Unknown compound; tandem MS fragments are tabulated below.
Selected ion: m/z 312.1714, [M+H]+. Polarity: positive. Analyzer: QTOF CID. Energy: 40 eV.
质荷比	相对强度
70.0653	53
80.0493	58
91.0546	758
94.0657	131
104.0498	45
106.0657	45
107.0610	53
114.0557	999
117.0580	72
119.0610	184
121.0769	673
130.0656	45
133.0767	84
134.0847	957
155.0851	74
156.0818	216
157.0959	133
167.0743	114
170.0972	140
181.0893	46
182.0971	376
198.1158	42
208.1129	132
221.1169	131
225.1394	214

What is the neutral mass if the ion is [M+H]+? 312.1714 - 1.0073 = 311.1641 Da.
Formula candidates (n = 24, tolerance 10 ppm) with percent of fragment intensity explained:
C15H22FN3O3 -1.3 ppm, 74%
C18H21N3O2 +2.4 ppm, 96%
C11H18FN9O +7.4 ppm, 81%
C15H25N3O2S -8.4 ppm, 76%
C13H19F2N7 -9.2 ppm, 78%
Fragment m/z 114.0557 (C5H8NO2+) is derivable from C18H21N3O2 only; C11H18FN9O lacks the atoms for it.
C18H21N3O2 (+2.4 ppm, RDBE 10) gives the best fit to the product ions.
Product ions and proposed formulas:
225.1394 C15H17N2+, loss of C3H5NO2
182.0971 C13H12N+, loss of C5H10N2O2
170.0972 C12H12N+, loss of C6H10N2O2
156.0818 C11H10N+, loss of C7H12N2O2
134.0847 C8H10N2+, loss of C10H12NO2
121.0769 C7H9N2+, loss of C11H13NO2
119.0610 C7H7N2+, loss of C11H15NO2
114.0557 C5H8NO2+, loss of C13H14N2
91.0546 C7H7+, loss of C11H15N3O2; benzyl/tropylium
Fragment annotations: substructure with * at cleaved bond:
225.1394 *CCN1CCn2cccc2C1c1ccccc1
182.0971 *CCn1cccc1C(*)c1ccccc1
170.0972 *Cn1cccc1C(*)c1ccccc1
156.0818 *C(c1ccccc1)c1cccn1*
Taken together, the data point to O=C1OCCN1CCN1CCn2cccc2C1c1ccccc1 (C18H21N3O2).
